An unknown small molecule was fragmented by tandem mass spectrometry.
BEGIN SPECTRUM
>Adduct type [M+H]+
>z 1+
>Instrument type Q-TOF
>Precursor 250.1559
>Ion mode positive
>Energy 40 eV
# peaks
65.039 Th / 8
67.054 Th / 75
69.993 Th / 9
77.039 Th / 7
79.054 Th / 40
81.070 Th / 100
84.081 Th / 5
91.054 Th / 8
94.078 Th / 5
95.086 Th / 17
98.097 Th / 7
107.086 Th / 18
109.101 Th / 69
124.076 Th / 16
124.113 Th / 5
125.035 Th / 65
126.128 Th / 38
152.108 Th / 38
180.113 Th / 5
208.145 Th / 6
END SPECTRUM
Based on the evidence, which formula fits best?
C13H19N3O2
Does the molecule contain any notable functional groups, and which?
urea, piperidine
Any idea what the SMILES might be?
C1CC2(CCC2)CCN1C(=O)Nc1cc(C)on1
